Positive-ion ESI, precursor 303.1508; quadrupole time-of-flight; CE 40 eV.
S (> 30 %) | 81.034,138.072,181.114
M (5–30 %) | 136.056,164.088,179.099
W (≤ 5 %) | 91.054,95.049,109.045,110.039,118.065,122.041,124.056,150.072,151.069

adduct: [M+H]+
formula: C17H19FN2O2
smiles: O=C(CCc1ccco1)N1CCN(c2ccc(F)cc2)CC1
name: 1-[4-(4-fluorophenyl)piperazin-1-yl]-3-(furan-2-yl)propan-1-one
